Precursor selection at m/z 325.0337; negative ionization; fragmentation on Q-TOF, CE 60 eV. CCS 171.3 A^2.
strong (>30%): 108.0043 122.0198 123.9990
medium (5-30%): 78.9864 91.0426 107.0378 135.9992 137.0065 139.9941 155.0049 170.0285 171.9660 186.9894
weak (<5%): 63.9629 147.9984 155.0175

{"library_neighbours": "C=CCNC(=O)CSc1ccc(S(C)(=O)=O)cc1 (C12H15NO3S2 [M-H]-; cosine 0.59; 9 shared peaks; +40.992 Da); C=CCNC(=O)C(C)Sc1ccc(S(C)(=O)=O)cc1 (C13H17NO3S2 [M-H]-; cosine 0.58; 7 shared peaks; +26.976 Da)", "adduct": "[M-H]-", "formula": "C13H14N2O4S2", "fragments": "186.9894 C7H7O2S2-, 171.9660 C6H4O2S2-, 155.0049 C6H5NO2S-, 137.0065 C7H5OS-, 135.9992 C7H4OS-, 123.9990 C6H4OS-, 122.0198 C7H6S-, 108.0043 C6H4S-", "smiles": "Cc1cc(NC(=O)CSc2ccc(S(C)(=O)=O)cc2)on1"}
